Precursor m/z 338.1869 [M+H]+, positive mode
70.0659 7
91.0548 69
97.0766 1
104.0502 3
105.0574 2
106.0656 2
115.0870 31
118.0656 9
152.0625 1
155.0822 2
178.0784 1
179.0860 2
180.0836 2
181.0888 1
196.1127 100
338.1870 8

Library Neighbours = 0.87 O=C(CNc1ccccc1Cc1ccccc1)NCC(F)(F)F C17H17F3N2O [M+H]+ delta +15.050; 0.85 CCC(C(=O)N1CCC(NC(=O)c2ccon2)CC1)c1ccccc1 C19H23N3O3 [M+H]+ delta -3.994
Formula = C20H23N3O2
Smiles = O=C(CN(Cc1ccccc1)c1ccccc1)NC1CCCNC1=O
Instrument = Bruker timsTOF Pro 2
Collision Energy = 20/40/60 eV combined
Ccs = 183.7
